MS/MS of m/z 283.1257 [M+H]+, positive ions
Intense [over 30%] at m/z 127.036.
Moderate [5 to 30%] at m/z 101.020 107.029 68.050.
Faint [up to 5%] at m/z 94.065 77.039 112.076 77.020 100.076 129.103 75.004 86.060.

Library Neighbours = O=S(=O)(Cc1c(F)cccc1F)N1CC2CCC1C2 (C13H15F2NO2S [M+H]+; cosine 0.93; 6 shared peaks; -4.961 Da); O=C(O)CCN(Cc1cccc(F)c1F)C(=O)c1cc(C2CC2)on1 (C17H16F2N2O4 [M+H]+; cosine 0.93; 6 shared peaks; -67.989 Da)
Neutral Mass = 282.1180
Formula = C14H16F2N2O2
Precursor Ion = C14H17F2N2O2+
Diagnostic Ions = 77.039 = phenyl
Rdbe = 7
Groups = amide; secondary amine; benzene ring; morpholine; pyrrolidine; aryl fluoride
Smiles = O=C(Cc1cccc(F)c1F)N1CCOC2CNCC21
Instrument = Bruker timsTOF Pro 2
Collision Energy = 60 eV
Ccs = 161.8
